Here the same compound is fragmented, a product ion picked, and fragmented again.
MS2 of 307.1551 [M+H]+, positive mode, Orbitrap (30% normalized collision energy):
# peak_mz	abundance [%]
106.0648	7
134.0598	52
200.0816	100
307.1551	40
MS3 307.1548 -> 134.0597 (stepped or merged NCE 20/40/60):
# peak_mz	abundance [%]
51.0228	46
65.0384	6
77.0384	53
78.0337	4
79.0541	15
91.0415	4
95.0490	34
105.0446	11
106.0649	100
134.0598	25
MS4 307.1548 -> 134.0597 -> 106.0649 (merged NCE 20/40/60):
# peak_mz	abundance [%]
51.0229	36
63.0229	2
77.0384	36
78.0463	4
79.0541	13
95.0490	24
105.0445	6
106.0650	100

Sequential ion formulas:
C18H19N4O+ -(C10H11N3)-> C8H8NO+ -(CO)-> C7H8N+
Suggest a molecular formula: C18H18N4O
Proposed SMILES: CCc1c(C(=O)N(C)c2ccccc2)cnn1-c1ccccn1
